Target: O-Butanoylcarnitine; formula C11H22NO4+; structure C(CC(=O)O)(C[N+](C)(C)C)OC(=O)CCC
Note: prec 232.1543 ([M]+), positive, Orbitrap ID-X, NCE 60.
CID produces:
dominant [over 30%] | 85.0282
intermediate [5 to 30%] | 57.0333	60.0806
minor [up to 5%] | 41.0385	43.0542	84.0805
